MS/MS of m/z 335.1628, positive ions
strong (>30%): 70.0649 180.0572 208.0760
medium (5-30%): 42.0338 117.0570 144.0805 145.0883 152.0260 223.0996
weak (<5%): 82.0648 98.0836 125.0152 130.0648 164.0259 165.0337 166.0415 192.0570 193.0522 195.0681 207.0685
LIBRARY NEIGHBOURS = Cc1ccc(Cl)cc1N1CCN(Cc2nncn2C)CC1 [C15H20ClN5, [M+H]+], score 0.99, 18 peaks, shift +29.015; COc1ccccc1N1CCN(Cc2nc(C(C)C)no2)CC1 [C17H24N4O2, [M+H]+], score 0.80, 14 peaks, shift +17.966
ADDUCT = [M+H]+
CANDIDATE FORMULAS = C17H23ClN4O (-1.5 ppm), C12H20F2N6O3 (-2.9 ppm), C15H27O6P (+3.0 ppm), C10H20ClFN10 (+3.1 ppm), C14H24ClFN4O2 (-5.0 ppm); 24 CHNOPSFCl formulas within 5 ppm
FORMULA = C17H23ClN4O
PRECURSOR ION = C17H24ClN4O+
SMILES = Cc1ccc(Cl)cc1N1CCN(Cc2nc(C(C)C)no2)CC1
NAME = 1-(5-chloro-2-methylphenyl)-4-{[3-(propan-2-yl)-1,2,4-oxadiazol-5-yl]methyl}piperazine
INSTRUMENT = Orbitrap ID-X
COLLISION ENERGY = NCE 60
